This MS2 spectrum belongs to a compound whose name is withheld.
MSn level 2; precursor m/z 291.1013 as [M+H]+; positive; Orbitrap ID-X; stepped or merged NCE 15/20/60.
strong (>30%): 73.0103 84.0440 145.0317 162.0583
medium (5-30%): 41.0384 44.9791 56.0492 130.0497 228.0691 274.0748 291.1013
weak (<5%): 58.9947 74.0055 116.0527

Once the [M+H]+ adduct is accounted for, M = 291.1013 - 1.0073 = 290.0940 Da.
Entry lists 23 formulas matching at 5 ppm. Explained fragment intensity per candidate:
C9H12F2N6O3 +0.4 ppm, 79%
C11H18N2O5S +1.3 ppm, 100%
C12H11FN6O2 +4.4 ppm, 71%
m/z 73.0103 -> C3H5S+ (from C11H18N2O5S); no match within C9H12F2N6O3.
With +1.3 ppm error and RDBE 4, C11H18N2O5S fits the fragments better than the alternatives.
Working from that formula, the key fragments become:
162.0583 C6H12NO2S+, loss of pyroglutamic acid (C5H7NO3)
145.0317 C6H9O2S+, loss of C5H10N2O3
130.0497 C5H8NO3+, loss of C6H11NO2S
84.0440 C4H6NO+, loss of C7H13NO4S
73.0103 C3H5S+, loss of C8H14N2O5
44.9791 CHS+, loss of C10H18N2O5
41.0384 C3H5+, loss of C8H14N2O5S
What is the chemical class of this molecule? Organic acids and derivatives > Carboxylic acids and derivatives
On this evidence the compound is gamma-Glutamyl-S-allylcysteine (C11H18N2O5S), SMILES C(CSCC=C)(NC(=O)CCC(N)C(=O)O)C(=O)O.
